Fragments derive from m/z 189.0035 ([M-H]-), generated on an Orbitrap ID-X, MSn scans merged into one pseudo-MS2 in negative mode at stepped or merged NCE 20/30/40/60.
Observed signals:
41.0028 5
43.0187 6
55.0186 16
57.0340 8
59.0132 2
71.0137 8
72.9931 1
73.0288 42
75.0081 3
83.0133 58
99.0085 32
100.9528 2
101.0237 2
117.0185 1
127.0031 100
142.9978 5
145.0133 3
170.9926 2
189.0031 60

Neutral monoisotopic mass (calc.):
190.0114
Which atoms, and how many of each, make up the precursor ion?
C6H5O7-
Identify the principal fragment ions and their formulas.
127.0031 C5H3O4-, 83.0133 C4H3O2-, 73.0288 C3H5O2-
What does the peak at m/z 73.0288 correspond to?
C3H5O2-
To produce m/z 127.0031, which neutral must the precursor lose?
CH2O3
MolecularFormula:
C6H6O7
Rings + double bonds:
4
Chemical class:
Organic acids and derivatives > Carboxylic acids and derivatives
Which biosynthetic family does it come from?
Amino acids and Peptides / Small peptides / Aminoacids
Groups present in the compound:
carboxylic acid, lactone, alcohol
Structure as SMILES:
O=C1CC(O)(C(=O)O)C(C(=O)O)O1
What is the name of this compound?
Garcinia lactone
